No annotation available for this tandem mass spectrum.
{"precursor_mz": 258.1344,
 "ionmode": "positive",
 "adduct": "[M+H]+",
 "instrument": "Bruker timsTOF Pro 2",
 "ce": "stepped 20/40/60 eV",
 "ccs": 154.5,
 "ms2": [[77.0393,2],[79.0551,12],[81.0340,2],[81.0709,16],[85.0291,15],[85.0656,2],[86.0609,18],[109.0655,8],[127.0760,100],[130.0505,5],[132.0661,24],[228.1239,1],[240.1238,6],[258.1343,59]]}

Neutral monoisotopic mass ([M+H]+): 258.1344 - 1.0073 = 257.1271 Da
How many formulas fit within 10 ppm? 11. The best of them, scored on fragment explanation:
C12H19NO5 +3.1 ppm, 100%
C10H16FN5O2 -6.5 ppm, 83%
C13H20FNOS +8.4 ppm, 32%
C11H20N3O2P -8.5 ppm, 83%
C12H19NO5 accounts for the largest share of fragment intensity and is selected (+3.1 ppm, RDBE 4).
Can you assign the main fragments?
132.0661 C5H10NO3+, loss of C7H10O2
127.0760 C7H11O2+, loss of C5H9NO3
109.0655 C7H9O+, loss of C5H11NO4
86.0609 C4H8NO+, loss of C8H12O4
85.0291 C4H5O2+, loss of C8H15NO3
81.0709 C6H9+, loss of C6H11NO5
79.0551 C6H7+, loss of C6H13NO5
Which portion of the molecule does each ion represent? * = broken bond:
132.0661 *N1CCOC(C(=O)O)C1
127.0760 *C(=O)CCC1CCCO1
86.0609 *C1CN(*)CCO1
The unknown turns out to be 4-[3-(oxolan-2-yl)propanoyl]morpholine-2-carboxylic acid; its formula is C12H19NO5 and its SMILES is O=C(O)C1CN(C(=O)CCC2CCCO2)CCO1.
